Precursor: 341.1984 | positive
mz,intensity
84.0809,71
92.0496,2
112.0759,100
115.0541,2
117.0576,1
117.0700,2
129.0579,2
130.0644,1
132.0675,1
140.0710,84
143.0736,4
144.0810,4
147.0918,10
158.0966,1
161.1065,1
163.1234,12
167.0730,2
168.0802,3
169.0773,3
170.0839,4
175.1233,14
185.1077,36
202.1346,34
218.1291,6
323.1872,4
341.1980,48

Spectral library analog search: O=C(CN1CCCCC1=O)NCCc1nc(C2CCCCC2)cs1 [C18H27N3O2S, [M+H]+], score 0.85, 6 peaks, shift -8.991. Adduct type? [M+H]+. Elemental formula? C19H24N4O2. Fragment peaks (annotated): 202.1346 C12H16N3+; 185.1077 C12H13N2+; 140.0710 C7H10NO2+; 112.0759 C6H10NO+; 84.0809 C5H10N+. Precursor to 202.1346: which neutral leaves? C7H9NO2. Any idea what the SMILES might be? Cc1cc(C)n(-c2ccccc2CNC(=O)CN2CCCCC2=O)n1. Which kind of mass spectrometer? Bruker timsTOF Pro 2. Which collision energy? stepped 20/40/60 eV. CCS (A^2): 176.7.
